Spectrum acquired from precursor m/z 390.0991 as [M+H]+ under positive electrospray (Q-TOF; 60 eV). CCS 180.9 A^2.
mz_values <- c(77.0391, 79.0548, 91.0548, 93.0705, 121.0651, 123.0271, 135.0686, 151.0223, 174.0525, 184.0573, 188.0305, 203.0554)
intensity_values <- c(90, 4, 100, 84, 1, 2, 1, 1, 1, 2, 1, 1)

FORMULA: C17H18F3NO4S
FRAGMENTS: 91.0548 C7H7+, 79.0548 C6H7+, 77.0391 C6H5+
SMILES: O=C(C1CC12CCS(=O)(=O)CC2)N1CCOc2ccc(C(F)(F)F)cc21
